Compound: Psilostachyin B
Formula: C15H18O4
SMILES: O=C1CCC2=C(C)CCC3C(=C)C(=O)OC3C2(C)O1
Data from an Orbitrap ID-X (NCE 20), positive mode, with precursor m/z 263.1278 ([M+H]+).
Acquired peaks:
major: 245.117 [C15H17O3+] 217.123 [C14H17O2+] 203.107 [C13H15O2+] 199.112 [C14H15O+] 227.107 [C15H15O2+] 175.112 [C12H15O+] 157.101 [C12H13+] 171.117 [C13H15+]
moderate: 231.102 [C14H15O3+] 189.128 [C13H17O+] 175.075 [C11H11O2+] 185.096 [C13H13O+] 263.127 [C15H19O4+] 189.091 [C12H13O2+] 201.127 [C14H17O+] 201.091 [C13H13O2+] 181.101 [C14H13+] 161.060 [C10H9O2+] 161.096 [C11H13O+] 203.071 [C12H11O3+]
